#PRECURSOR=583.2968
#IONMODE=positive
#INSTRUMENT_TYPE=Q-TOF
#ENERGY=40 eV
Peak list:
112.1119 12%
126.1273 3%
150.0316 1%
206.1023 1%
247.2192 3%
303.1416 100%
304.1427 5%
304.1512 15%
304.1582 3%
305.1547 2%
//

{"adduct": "[2M+Na]+", "neutral_mass": "280.1535", "formula": "C13H20N4O3", "rdbe": "6", "smiles": "COc1ncnc(OC)c1C(=O)N1CC(C)NC(C)C1", "name": "5-(3,5-dimethylpiperazine-1-carbonyl)-4,6-dimethoxypyrimidine"}
